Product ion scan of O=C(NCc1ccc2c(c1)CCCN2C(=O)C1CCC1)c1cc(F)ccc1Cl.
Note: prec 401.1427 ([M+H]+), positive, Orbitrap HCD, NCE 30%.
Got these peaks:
[146.096,100(C10H12N+)  228.138,42(C15H18NO+)  216.138,9(C14H18NO+)  314.074,3  332.085,3]
